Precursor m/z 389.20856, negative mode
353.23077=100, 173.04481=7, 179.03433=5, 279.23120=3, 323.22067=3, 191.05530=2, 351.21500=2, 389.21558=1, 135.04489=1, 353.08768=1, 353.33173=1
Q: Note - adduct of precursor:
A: [M+Cl]-
Q: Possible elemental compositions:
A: C21H35FOS (-0.3 ppm), C18H33F3O3 (+2.8 ppm), C14H32F2N6S (+4.1 ppm), C20H34O5 (-4.1 ppm), C16H30F4N4 (-4.2 ppm); 12 CHNOPSFCl formulas within 5 ppm
Q: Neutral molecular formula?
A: C20H34O5
Q: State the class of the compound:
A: Lipids and lipid-like molecules > Prenol lipids > Diterpenoids
Q: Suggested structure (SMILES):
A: CC1CCC2(CO)C(C(=O)O)=CCCC2C1(C)CCC(CO)CCO
Q: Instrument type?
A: Orbitrap ID-X
Q: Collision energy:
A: NCE 30%
